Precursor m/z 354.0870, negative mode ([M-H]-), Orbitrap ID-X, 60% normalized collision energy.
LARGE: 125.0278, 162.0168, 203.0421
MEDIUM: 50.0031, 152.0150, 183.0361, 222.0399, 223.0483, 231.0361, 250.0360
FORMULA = C16H13F4N3O2
SMILES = N(C(=O)C1(N)CC1)c1ccc(Oc2ccc(C(F)(F)F)cn2)c(F)c1
